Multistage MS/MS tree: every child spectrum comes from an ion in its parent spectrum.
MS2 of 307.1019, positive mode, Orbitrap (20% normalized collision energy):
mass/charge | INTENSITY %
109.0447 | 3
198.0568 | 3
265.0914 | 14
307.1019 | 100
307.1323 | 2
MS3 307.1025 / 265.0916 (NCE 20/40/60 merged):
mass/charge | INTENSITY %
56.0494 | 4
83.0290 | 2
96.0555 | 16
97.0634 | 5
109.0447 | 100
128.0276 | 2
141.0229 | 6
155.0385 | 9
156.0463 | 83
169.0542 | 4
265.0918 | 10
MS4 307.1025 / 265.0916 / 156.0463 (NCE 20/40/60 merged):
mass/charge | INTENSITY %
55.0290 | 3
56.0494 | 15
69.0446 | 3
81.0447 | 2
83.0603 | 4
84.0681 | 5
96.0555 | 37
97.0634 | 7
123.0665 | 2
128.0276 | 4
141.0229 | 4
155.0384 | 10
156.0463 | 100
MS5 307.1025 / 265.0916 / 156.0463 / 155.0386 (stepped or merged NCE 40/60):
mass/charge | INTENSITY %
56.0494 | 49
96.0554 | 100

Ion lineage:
C14H16FN4OS+, minus C2H2O gives C12H14FN4S+, minus C7H6F gives C5H8N4S+, minus H gives C5H7N4S+
1. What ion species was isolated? [M+H]+
2. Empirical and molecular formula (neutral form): C14H15FN4OS
3. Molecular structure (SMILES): CC(=O)N1CCCn2c(SCc3ccc(F)cc3)nnc21
4. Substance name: 8-acetyl-5,6,7,8-tetrahydro[1,2,4]triazolo[4,3-a]pyrimidin-3-yl 4-fluorobenzyl sulfide
